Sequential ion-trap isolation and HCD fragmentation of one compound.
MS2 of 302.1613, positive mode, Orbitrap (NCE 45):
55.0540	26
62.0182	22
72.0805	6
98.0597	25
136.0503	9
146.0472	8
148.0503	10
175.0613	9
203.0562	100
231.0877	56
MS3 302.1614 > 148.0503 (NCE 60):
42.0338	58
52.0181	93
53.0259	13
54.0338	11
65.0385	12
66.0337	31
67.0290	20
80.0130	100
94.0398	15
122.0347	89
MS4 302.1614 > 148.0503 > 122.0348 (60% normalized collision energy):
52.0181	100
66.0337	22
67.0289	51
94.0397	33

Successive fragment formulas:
C15H20N5O2+ -(C8H14N2O)-> C7H6N3O+ -(C2H2)-> C5H4N3O+
What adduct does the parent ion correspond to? [M+H]+
Write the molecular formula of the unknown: C15H19N5O2
Which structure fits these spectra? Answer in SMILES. CCOc1ccc(-n2ncc(C(=O)N3CCCC3)c2C)nn1
